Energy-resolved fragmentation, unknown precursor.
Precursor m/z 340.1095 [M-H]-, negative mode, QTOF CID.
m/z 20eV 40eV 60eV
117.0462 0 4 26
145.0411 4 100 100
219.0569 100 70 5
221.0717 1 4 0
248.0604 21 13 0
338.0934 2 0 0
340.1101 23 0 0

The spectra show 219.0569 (C14H7N2O-) as the strongest signal at low energy, with 145.0411 (C8H5N2O-) taking its place at high energy.
- Anyone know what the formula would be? C21H15N3O2
- Top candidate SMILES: O=C(Nc1ccccc1)c1cccc(Oc2cnc3ccccc3n2)c1
